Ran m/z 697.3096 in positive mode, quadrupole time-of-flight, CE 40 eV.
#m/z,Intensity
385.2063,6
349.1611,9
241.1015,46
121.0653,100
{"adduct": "[2M+H]+", "formula": "C18H24N2O3S", "fragments": "121.0653 C8H9O+", "diagnostic_ions": "121.0653 = methoxybenzyl", "smiles": "COc1ccc(CN2CC(C(=O)NC3CCSCC3)CC2=O)cc1", "name": "1-[(4-methoxyphenyl)methyl]-5-oxo-N-(thian-4-yl)pyrrolidine-3-carboxamide"}
